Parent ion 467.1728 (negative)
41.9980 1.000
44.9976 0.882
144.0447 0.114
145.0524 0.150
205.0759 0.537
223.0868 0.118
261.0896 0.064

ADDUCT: [M+HCOO]-
FORMULA: C26H22N4O2
FRAGMENTS: 41.9980 CNO-
CLASS: Quinolines and derivatives
SMILES: COc1ccc2[nH]cc(CCNC(=O)c3cc(-c4ccccn4)nc4ccccc34)c2c1
NAME: N-[2-(5-METHOXY-1H-INDOL-3-YL)ETHYL]-2-(PYRIDIN-2-YL)QUINOLINE-4-CARBOXAMIDE
INSTRUMENT: Orbitrap ID-X
COLLISION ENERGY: 60% (normalized)
